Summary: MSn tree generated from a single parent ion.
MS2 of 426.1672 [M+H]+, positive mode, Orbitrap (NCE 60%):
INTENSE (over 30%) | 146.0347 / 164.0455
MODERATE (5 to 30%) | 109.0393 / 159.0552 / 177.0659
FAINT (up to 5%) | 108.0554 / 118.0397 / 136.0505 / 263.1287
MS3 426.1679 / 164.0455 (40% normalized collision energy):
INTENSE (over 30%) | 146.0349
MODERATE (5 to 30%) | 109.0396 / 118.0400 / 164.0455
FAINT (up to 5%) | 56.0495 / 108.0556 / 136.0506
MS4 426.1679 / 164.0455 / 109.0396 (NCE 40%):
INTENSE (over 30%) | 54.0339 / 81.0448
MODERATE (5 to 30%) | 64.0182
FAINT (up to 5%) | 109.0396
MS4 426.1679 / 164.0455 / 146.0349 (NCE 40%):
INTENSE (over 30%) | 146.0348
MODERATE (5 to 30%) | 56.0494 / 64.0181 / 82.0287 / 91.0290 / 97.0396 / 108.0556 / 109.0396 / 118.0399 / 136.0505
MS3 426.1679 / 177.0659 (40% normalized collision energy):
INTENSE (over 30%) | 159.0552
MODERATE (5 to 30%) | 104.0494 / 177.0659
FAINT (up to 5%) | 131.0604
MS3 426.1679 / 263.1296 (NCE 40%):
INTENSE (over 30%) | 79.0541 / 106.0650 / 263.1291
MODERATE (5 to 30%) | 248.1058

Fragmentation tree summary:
C23H20N7O2+, minus C14H11N5 gives C9H9N2O2+
C23H20N7O2+, minus C7H5N3O2 gives C16H15N4+
Q: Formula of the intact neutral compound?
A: C23H19N7O2
Q: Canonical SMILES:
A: c1nn2cccnc2c1C(=O)Nc1ccc(NC(=O)c2nn(C)c3ccccc23)cc1C
